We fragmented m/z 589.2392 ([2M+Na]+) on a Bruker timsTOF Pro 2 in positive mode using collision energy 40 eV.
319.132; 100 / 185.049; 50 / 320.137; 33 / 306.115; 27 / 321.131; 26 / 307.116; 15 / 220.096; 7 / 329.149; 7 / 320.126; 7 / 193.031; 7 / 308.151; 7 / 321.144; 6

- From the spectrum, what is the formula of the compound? C14H21NO3S
- Interpreted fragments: 306.115 C14H21NNaO3S+, 193.031 C10H9O2S+
- Groups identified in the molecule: amide; methoxy; benzene ring
- Structure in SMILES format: CCCNC(=O)C(C)S(=O)Cc1cccc(OC)c1
